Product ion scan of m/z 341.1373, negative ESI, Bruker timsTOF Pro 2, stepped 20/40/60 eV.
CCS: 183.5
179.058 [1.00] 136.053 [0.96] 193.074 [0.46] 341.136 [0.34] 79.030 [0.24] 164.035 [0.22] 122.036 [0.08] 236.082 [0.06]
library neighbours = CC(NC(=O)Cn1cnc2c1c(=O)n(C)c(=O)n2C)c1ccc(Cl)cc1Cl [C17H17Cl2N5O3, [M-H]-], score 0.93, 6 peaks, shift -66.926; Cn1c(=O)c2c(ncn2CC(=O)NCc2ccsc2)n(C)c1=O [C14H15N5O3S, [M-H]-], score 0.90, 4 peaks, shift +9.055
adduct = [M-H]-
formula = C16H18N6O3
fragments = 193.074 C8H9N4O2-, 179.058 C7H7N4O2-
groups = amide, pyridine, imidazole, pyrimidine
smiles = c1cccnc1CCNC(=O)Cn1cnc2c1c(=O)n(C)c(=O)n2C
name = 2-(1,3-dimethyl-2,6-dioxo-2,3,6,7-tetrahydro-1H-purin-7-yl)-N-[2-(pyridin-2-yl)ethyl]acetamide
